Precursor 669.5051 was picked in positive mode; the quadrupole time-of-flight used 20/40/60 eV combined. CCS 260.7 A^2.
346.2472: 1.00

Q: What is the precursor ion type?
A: [2M+Na]+
Q: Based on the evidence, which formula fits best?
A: C18H33N3O2
Q: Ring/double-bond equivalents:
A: 4
Q: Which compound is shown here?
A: 4-({[(2-ethylcyclohexyl)methyl]carbamoyl}amino)-N-methylcyclohexane-1-carboxamide
Q: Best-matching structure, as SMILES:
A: CCC1CCCCC1CNC(=O)NC1CCC(C(=O)NC)CC1
